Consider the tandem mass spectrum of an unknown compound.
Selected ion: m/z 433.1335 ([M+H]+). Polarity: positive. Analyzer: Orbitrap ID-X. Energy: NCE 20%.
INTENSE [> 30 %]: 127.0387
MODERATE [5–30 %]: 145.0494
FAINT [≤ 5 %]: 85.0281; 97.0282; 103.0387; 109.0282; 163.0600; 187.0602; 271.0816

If [M+H]+ is correct, the neutral compound is 433.1335 - 1.0073 = 432.1262 Da.
128 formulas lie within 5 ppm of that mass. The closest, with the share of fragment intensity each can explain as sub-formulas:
C16H26F2O9S -0.8 ppm, 100%
C18H24O12 -1.3 ppm, 100%
C14H20F4N4O7 -1.4 ppm, 100%
Tie-break: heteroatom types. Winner C18H24O12 (-1.3 ppm, RDBE 7); runner-up C16H26F2O9S needs more element kinds.
Fragment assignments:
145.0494 C6H9O4+, loss of C12H16O8
127.0387 C6H7O3+, loss of C12H18O9
103.0387 C4H7O3+, loss of C14H18O9
85.0281 C4H5O2+, loss of C14H20O10
Substructures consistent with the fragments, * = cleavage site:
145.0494 *C(=O)CC(C)(O)CC(=O)O
127.0387 *Oc1c(C)occc1=O
103.0387 *C(C)(O)CC(=O)O
source_family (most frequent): Fabaceae
Best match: Licoagroside B (C18H24O12), SMILES Cc1occc(=O)c1OC1OC(COC(=O)CC(C)(O)CC(=O)O)C(O)C(O)C1O
